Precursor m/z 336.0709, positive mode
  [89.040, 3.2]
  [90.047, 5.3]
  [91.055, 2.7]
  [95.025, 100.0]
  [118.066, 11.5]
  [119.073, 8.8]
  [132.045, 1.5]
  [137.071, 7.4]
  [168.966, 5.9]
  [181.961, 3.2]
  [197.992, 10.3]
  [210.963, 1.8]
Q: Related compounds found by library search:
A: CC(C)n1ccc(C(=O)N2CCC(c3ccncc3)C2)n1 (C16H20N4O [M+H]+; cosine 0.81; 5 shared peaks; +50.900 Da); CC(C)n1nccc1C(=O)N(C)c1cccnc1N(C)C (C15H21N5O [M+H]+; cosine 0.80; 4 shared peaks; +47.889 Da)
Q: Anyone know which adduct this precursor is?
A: [M+H]+
Q: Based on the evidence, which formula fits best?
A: C15H18BrN3O
Q: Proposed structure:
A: CCCn1cc(C(=O)N(C)c2ccc(Br)cc2C)cn1
Q: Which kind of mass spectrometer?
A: Bruker timsTOF Pro 2
Q: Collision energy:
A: 60 eV
Q: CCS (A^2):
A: 167.9
